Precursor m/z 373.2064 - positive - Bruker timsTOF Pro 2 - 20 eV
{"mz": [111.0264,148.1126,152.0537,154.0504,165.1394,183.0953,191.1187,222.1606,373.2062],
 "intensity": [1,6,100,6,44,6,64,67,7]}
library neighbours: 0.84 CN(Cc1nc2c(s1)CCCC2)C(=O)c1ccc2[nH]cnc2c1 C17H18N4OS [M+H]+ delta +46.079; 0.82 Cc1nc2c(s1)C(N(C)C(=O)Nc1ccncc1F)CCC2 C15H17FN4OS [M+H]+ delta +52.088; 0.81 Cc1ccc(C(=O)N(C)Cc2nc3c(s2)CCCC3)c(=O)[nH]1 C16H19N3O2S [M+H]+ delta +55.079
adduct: [M+H]+
candidate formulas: C20H28N4OS (+2.0 ppm), C11H29ClN8O4 (-2.4 ppm), C15H28F4N4S (+5.5 ppm), C20H25FN4O2 (+8.0 ppm); 58 CHNOPSFCl formulas within 10 ppm
formula: C20H28N4OS
groups: urea; pyridine; thiazole
smiles: Cc1nc2c(s1)C(N(C)C(=O)NC(c1ncccc1C)C(C)C)CCC2
